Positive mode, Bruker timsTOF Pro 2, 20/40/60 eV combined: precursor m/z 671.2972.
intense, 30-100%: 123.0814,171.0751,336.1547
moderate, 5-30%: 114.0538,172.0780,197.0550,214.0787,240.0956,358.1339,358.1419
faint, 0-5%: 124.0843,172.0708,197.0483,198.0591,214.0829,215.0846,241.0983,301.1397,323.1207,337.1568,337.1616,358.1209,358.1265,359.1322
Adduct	[2M+H]+
Formula	C14H20F3N3O3
Fragments	240.0956 C8H13F3N3O2+, 171.0751 C5H10F3N2O+, 114.0538 C5H8NO2+
Smiles	Cc1cc(C(C)NC(=O)NCC(=O)N(C)CC(F)(F)F)c(C)o1
Name	2-({[1-(2,5-dimethylfuran-3-yl)ethyl]carbamoyl}amino)-N-methyl-N-(2,2,2-trifluoroethyl)acetamide
